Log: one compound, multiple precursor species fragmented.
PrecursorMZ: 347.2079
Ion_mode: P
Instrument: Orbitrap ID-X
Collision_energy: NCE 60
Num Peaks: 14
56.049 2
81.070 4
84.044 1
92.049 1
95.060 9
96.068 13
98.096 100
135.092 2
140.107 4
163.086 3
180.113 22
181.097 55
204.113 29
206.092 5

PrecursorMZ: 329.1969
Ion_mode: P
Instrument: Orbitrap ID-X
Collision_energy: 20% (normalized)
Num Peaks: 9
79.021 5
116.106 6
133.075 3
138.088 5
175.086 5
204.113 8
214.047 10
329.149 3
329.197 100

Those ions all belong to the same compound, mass 346.2006 from 347.2079 as [M+H]+; 346.2002 from 329.1969 as [M+H-H2O]+.
- What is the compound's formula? C18H26N4O3
- Give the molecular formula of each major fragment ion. from the [M+H-H2O]+ precursor, 204.113 C11H14N3O+, 175.086 C10H11N2O+, 133.075 C8H9N2+
- Best-matching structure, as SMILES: CC(=O)NC1(C(=O)Nc2ccc(N3CCOCC3)cn2)CCCCC1
